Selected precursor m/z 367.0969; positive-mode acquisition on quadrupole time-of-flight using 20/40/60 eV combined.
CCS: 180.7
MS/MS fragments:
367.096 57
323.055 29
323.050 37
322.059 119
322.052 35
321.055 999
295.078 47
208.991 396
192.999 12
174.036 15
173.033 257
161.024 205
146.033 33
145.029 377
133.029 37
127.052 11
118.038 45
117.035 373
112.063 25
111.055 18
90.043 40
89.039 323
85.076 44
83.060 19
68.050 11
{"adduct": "[M+H]+", "formula": "C16H18N2O6S", "groups": "sulfonamide; carbamate; benzene ring; piperazine", "smiles": "CCOC(=O)N1CCN(S(=O)(=O)c2ccc3oc(=O)ccc3c2)CC1"}
